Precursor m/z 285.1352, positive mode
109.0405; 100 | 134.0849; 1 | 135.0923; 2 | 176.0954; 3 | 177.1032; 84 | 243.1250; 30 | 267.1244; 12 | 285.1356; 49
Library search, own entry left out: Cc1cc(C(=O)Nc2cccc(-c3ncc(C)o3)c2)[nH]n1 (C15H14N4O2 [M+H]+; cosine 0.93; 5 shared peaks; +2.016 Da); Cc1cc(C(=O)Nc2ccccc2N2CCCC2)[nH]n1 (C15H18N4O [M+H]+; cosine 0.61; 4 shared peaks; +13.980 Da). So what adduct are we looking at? [M+H]+. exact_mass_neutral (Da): 284.1273. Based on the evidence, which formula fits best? C15H16N4O2. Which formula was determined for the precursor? C15H17N4O2+. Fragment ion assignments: 243.1250 C13H15N4O+, 177.1032 C10H13N2O+, 109.0405 C5H5N2O+. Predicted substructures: amide, benzene ring, pyrazole. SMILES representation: CC(=O)N1CCc2cc(NC(=O)c3cc(C)n[nH]3)ccc21. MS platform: Bruker timsTOF Pro 2. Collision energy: 20 eV. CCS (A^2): 170.7.
